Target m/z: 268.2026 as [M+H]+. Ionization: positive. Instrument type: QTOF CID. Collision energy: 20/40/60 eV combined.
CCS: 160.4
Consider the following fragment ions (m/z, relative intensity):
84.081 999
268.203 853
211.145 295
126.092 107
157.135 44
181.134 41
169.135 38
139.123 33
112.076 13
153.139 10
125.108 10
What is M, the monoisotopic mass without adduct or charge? 267.1947
Precursor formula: C14H26N3O2+
Base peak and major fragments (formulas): 211.145 C11H19N2O2+, 181.134 C10H17N2O+, 157.135 C8H17N2O+, 126.092 C7H12NO+, 84.081 C5H10N+
Can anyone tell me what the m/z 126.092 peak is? C7H12NO+
Interpret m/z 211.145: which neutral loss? C3H7N
Diagnostic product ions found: 84.081 = tetrahydropyridinium (piperidine type)
What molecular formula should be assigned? C14H25N3O2
Rings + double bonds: 4
List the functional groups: amide; tertiary amine; piperidine
Annotation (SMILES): CCN1CCC1C(=O)N(C)C1CCCN(C(C)=O)C1
Library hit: N-(1-acetylpiperidin-3-yl)-1-ethyl-N-methylazetidine-2-carboxamide
